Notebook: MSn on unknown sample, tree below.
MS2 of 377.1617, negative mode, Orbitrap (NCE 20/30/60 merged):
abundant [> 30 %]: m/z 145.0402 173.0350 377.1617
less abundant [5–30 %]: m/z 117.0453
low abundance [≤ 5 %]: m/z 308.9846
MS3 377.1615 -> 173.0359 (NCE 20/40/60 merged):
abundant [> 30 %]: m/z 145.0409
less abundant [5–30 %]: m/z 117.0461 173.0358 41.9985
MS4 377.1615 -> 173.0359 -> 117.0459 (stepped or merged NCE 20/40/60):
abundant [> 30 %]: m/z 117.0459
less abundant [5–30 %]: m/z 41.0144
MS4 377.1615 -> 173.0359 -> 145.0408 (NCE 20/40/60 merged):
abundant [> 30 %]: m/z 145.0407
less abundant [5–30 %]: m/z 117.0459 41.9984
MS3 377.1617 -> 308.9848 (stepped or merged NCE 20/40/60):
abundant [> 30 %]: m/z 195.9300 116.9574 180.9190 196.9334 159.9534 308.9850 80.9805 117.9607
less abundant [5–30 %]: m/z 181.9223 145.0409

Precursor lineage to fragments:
C21H21N4O3- -(C12H16N2O)-> C9H5N2O2- -(C2O2)-> C7H5N2-
C21H21N4O3- -(C12H16N2O)-> C9H5N2O2- -(CO)-> C8H5N2O-
1. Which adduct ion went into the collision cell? [M-H]-
2. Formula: C21H22N4O3
3. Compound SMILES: O=c1[nH]c2ccccc2n1CC(=O)N1CCCN(C(=O)c2ccccc2)CC1
